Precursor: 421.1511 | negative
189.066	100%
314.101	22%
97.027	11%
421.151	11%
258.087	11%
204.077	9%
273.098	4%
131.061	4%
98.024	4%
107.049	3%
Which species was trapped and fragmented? [M-H]-
Formula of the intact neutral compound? C22H22N4O5
Resolved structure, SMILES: N1(c2ccc(OC)cc2)CC(c2nnc(NC(=O)COc3ccc(C)cc3)o2)CC1=O
Instrument: Orbitrap ID-X
CE: NCE 30
